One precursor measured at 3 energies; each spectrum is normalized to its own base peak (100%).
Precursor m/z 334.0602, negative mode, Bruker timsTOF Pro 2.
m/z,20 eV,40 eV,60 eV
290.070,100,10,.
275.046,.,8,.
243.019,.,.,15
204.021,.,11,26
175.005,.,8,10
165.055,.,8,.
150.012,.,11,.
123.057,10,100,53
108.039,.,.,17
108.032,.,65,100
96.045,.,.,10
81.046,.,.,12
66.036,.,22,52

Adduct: [M-H]-
Fragments: 290.070 C14H13ClN3O2-, 150.012 C8H5ClN-, 81.046 C4H5N2-
Formula: C15H14ClN3O4
Smiles: Cn1nc(C(=O)N(CC(=O)O)Cc2ccc(Cl)cc2)ccc1=O
